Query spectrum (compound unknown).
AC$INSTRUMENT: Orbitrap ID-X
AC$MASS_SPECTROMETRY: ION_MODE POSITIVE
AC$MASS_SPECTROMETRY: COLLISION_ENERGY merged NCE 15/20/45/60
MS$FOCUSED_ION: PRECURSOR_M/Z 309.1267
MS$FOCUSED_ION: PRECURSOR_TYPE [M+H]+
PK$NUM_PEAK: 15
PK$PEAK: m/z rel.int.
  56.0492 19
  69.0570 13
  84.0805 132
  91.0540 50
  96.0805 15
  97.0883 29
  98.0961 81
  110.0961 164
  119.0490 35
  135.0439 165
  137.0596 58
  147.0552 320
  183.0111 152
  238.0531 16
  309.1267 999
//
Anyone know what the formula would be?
C15H20N2O3S
Putative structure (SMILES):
O=S(=O)(c1ccc2c(c1)CCO2)N1CC(N2CCCC2)C1
